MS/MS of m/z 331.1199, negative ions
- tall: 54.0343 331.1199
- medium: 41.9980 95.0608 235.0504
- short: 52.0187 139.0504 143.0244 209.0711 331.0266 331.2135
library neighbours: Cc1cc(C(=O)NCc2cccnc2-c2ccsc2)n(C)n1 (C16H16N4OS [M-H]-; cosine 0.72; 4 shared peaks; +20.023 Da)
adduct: [M-H]-
formula: C19H16N4O2
smiles: Cc1cc(C(=O)Nc2cccc(-c3nc4ccccc4o3)c2)n(C)n1
instrument: Orbitrap ID-X
collision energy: merged NCE 20/45/60
